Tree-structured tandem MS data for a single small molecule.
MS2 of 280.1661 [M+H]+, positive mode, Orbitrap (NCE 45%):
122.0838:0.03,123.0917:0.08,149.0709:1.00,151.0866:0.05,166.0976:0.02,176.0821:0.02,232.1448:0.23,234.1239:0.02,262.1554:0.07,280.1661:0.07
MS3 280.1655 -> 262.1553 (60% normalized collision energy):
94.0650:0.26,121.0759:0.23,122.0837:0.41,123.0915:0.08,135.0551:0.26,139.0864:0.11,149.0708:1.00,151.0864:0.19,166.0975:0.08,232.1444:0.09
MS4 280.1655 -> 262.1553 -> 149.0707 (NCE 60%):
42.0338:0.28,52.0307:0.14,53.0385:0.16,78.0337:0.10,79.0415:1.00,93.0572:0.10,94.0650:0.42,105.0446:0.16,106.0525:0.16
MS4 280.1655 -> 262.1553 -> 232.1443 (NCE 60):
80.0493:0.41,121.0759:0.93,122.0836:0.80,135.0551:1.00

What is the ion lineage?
C14H22N3O3+ -(H2O)-> C14H20N3O2+ -(C6H11NO)-> C8H9N2O+
C14H22N3O3+ -(H2O)-> C14H20N3O2+ -(CH2O)-> C13H18N3O+
FORMULA: C14H21N3O3
SMILES: CN(C)c1ccc(C(=O)NCC2(O)CCOCC2)cn1
